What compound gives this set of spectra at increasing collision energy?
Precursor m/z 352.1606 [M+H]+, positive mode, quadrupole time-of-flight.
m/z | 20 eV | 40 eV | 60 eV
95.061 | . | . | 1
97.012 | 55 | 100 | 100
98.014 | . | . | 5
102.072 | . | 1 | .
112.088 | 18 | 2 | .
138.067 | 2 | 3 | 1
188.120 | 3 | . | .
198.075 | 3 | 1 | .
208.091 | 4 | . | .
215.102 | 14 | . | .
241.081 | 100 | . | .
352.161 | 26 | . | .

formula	C16H22FN5OS
name	3-{[(2S,4S)-4-fluoro-1-[(thiophen-2-yl)methyl]pyrrolidin-2-yl]methyl}-1-[2-(1H-pyrazol-1-yl)ethyl]urea
smiles	O=C(NCCn1cccn1)NCC1CC(F)CN1Cc1cccs1
